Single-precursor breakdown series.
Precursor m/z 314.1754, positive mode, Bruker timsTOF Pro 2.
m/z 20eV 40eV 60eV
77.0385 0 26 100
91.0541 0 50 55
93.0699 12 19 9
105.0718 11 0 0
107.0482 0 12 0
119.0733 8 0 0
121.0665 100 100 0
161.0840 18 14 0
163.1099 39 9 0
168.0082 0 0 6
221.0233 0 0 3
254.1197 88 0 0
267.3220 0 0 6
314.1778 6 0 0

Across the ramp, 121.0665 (C8H9O+) is the base peak at the low end and 77.0385 (C6H5+) at the high end.
1. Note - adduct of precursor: [M+H]+
2. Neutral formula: C19H23NO3
3. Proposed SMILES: CC(C)OCc1ccc(CNC(=O)COc2ccccc2)cc1
4. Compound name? 2-phenoxy-N-({4-[(propan-2-yloxy)methyl]phenyl}methyl)acetamide
